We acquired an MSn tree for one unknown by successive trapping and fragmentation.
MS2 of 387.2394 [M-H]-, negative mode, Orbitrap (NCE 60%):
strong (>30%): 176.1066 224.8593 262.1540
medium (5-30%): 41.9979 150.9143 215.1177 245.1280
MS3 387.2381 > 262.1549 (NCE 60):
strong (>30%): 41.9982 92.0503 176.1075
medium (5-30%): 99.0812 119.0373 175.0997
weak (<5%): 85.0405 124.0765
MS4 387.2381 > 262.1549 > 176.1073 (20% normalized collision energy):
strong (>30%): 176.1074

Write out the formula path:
C21H31N4O3- -(C7H11NO)-> C14H20N3O2- -(C3H6N2O)-> C11H14NO-
FORMULA: C21H32N4O3
SMILES: CC(C)(C)C(=O)Nc1ccc(C(=O)NCCNC(=O)NC2CCCCC2)cc1
